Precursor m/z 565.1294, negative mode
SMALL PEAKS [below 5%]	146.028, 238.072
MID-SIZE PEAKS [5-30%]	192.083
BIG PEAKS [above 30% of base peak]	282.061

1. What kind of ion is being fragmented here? [2M-H]-
2. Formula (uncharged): C13H14FNO3S
3. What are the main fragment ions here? 282.061 C13H13FNO3S-; 192.083 C11H11FNO-; 146.028 C5H8NO2S-
4. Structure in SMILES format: O=C(Cc1ccc(F)cc1)NC1(C(=O)O)CCSC1
5. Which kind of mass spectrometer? Bruker timsTOF Pro 2
6. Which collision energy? 20 eV
7. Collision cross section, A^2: 242.2
